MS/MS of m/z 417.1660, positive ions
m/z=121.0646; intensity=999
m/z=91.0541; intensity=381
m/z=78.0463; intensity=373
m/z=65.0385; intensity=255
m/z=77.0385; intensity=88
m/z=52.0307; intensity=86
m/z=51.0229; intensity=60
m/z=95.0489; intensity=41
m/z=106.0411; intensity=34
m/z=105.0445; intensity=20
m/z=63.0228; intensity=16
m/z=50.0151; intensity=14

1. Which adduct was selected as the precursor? [M+H]+
2. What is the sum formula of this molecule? C21H24N2O7
3. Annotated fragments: 121.0646 C8H9O+, 95.0489 C6H7O+, 91.0541 C7H7+, 78.0463 C6H6+, 77.0385 C6H5+, 65.0385 C5H5+, 52.0307 C4H4+, 51.0229 C4H3+
4. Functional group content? amide; methoxy; carbamate; benzene ring; piperazine
5. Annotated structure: CCOC(=O)N1CCN(C(=O)c2cc(=O)c(OCc3cccc(OC)c3)co2)CC1
6. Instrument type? Orbitrap ID-X, MSn scans merged into one pseudo-MS2
7. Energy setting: merged NCE 15/20/40/60
